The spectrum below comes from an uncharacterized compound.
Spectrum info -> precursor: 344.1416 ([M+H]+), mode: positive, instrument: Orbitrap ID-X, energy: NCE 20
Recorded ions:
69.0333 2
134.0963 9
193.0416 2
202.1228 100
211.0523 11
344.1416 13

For [M+H]+ the neutral molecule weighs 344.1416 - 1.0073 = 343.1343.
formula_candidates=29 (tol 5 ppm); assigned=C20H22ClNO2; error=+1.2 ppm; rdbe=10
Sub-formulas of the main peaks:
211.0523 C11H12ClO2+, loss of C9H11N
202.1228 C13H16NO+, loss of C7H7ClO
134.0963 C9H12N+, loss of C11H11ClO2
The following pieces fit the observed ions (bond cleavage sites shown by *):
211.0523 *C(=O)CCCOc1ccc(Cl)cc1C
202.1228 *CCCC(=O)N1CCCc2ccccc21
134.0963 *N1CCCc2ccccc21
Formula C20H22ClNO2 - structure Cc1cc(Cl)ccc1OCCCC(=O)N1CCCc2ccccc21.
